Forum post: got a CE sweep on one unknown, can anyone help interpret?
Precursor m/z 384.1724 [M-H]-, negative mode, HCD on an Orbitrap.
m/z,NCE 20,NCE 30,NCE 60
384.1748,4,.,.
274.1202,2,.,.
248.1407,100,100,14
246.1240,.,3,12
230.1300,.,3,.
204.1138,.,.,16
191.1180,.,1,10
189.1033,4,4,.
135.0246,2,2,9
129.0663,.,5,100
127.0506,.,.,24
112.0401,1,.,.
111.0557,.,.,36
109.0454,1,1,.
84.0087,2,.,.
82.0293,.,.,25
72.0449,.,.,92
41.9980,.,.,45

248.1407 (C13H18N3O2-) rules the low-energy spectrum, and 129.0663 (C5H9N2O2-) rules the high-energy one.
Which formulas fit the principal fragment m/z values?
248.1407 C13H18N3O2-, 246.1240 C13H16N3O2-, 204.1138 C11H14N3O-, 191.1180 C11H15N2O-, 129.0663 C5H9N2O2-, 127.0506 C5H7N2O2-, 111.0557 C5H7N2O-, 82.0293 C4H4NO-
Best-fit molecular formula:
C21H24FN3O3
What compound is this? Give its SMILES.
CCc1cnccc1CNC(=O)C1CC(O)CN1C(=O)Cc1ccccc1F
